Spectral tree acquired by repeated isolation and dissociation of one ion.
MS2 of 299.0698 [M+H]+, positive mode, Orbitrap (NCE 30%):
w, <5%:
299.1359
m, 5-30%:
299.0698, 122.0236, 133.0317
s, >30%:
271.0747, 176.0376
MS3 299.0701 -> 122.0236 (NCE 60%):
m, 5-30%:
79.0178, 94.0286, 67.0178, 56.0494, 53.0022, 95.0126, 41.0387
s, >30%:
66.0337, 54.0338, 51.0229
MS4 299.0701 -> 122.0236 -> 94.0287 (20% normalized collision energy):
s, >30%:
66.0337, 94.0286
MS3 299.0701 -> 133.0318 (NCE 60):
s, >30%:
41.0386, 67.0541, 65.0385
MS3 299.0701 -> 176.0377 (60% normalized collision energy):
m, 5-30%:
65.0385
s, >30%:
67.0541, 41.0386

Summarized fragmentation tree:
C12H15N2O5S+ -(C6H11NO3S)-> C6H4NO2+ -(CO)-> C5H4NO+
C12H15N2O5S+ -(C7H6N2O3)-> C5H9O2S+
C12H15N2O5S+ -(C6H5NO2)-> C6H10NO3S+
Formula: C12H14N2O5S
Smiles: O=C(NC1CCCS(=O)(=O)C1)c1ccc(C(=O)O)nc1
